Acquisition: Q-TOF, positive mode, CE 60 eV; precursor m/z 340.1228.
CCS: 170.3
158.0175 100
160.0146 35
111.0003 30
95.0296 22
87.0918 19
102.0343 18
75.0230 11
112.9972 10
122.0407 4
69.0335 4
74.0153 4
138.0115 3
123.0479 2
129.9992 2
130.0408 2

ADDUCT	[M+H]+
NEUTRAL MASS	339.1150
FORMULA	C16H19ClFN3O2
FRAGMENTS	158.0175 C7H6ClFN+, 102.0343 C7H4N+, 95.0296 C6H4F+, 87.0918 C4H11N2+, 75.0230 C6H3+
RDBE	8
SMILES	O=C(CNc1c(F)cccc1Cl)N1CCN(C(=O)C2CC2)CC1
NAME	2-[(2-chloro-6-fluorophenyl)amino]-1-(4-cyclopropanecarbonylpiperazin-1-yl)ethan-1-one
